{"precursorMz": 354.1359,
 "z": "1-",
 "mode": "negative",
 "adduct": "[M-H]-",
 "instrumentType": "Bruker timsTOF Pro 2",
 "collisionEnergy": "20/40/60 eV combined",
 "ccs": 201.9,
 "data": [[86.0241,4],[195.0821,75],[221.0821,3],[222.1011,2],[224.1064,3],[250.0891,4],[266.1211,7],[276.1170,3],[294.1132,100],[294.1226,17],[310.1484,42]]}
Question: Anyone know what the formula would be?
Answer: C20H21NO5
Question: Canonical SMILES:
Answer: COC(C)(C(=O)O)C(=O)NCc1ccc(-c2ccc3c(c2)CCO3)cc1
